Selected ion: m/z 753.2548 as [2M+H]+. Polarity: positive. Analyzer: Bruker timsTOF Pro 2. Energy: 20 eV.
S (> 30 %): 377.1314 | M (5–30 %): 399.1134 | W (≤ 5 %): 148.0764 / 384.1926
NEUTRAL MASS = 376.1235
FORMULA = C19H18F2N2O4
GROUPS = amide; carbamate; benzene ring
SMILES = CC(NC(=O)c1cccc(N2CCOC2=O)c1)c1ccccc1OC(F)F
